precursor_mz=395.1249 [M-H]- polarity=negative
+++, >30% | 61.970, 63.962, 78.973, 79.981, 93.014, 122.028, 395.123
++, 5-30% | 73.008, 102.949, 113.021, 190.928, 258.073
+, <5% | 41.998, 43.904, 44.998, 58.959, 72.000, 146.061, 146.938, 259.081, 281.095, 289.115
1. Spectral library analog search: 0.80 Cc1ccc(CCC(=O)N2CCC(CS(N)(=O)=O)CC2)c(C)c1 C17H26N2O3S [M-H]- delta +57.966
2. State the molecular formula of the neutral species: C19H22F2N2O3S
3. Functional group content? amide; sulfonamide; benzene ring; aryl fluoride
4. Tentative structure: CC(CNS(=O)(=O)C(C)C)c1ccc(NC(=O)c2cc(F)cc(F)c2)cc1
5. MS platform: Orbitrap ID-X, MSn scans merged into one pseudo-MS2
6. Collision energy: stepped or merged NCE 20/40/45/60
